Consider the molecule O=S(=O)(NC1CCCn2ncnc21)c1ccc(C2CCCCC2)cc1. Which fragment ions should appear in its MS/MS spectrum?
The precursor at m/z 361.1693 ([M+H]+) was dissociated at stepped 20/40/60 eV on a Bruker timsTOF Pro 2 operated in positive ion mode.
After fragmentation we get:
small at m/z 68.0496 [C4H6N+] 105.0704 [C8H9+] 117.0705 [C9H9+] 187.1236.
medium at m/z 91.0546 [C7H7+] 159.1175 [C12H15+].
large at m/z 122.0720 [C6H8N3+] 361.1703 [C18H25N4O2S+].
